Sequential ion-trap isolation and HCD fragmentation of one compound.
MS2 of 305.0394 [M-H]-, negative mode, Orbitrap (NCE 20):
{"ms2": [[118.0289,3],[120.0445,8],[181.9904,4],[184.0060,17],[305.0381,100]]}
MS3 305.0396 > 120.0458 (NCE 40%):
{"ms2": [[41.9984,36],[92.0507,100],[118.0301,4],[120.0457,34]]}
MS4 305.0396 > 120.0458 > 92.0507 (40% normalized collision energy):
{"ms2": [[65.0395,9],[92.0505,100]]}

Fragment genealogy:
C14H10FN2O3S- -(C7H4FNO2S)-> C7H6NO- -(CO)-> C6H6N-
1. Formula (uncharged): C14H11FN2O3S
2. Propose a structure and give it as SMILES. O=C1Nc2ccccc2S(=O)(=O)N1Cc1ccc(F)cc1
